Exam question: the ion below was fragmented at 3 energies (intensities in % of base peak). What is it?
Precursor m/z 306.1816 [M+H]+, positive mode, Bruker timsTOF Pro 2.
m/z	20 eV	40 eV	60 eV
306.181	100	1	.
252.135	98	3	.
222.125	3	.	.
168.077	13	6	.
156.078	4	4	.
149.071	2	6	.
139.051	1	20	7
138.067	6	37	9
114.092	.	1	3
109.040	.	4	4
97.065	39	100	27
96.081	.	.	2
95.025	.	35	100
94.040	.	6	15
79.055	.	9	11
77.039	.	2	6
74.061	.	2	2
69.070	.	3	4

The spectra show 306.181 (C16H24N3O3+) as the strongest signal at low energy, with 95.025 (C4H3N2O+) taking its place at high energy.
- Which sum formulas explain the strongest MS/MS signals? 252.135 C12H18N3O3+, 168.077 C7H10N3O2+, 138.067 C6H8N3O+, 97.065 C6H9O+, 95.025 C4H3N2O+, 94.040 C4H4N3+, 79.055 C6H7+
- Formula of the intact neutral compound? C16H23N3O3
- Canonical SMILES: O=C(c1ccnn1C1CCC1)N1CCOC2(CCCOC2)C1
